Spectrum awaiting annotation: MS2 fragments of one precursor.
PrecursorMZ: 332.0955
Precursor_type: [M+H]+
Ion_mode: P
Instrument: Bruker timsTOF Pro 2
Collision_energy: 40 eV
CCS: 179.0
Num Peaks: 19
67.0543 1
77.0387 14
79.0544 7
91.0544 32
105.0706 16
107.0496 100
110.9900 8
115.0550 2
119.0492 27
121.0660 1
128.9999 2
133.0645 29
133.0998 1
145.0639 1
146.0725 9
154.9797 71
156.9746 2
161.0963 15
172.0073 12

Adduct [M+H]+ -> M = 332.0955 - 1.0073 = 331.0882 Da
At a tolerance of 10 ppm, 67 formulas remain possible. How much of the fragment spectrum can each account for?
C10H17N7O2S2 -0.9 ppm, 99%
C17H17NO4S +1.2 ppm, 100%
C15H19F2NOS2 +1.8 ppm, 99%
C14H18FNO5S -2.3 ppm, 99%
C13H16F2N3O3P -4.6 ppm, 100%
Result: C17H17NO4S (+1.2 ppm, RDBE 10). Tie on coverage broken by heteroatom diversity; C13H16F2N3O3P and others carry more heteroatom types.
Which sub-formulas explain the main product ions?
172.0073 C6H6NO3S+, loss of C11H12O
161.0963 C11H13O+, loss of C6H5NO3S
154.9797 C6H3O3S+, loss of C11H15NO
133.0645 C9H9O+, loss of C8H9NO3S
119.0492 C8H7O+, loss of C9H11NO3S
107.0496 C7H7O+, loss of C10H11NO3S
105.0706 C8H9+, loss of C9H9NO4S
91.0544 C7H7+, loss of C10H11NO4S; benzyl/tropylium
77.0387 C6H5+, loss of C11H13NO4S; phenyl
It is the C17H17NO4S compound drawn as O=C(O)c1ccc(C(=O)NCc2ccccc2OC2CCC2)s1.
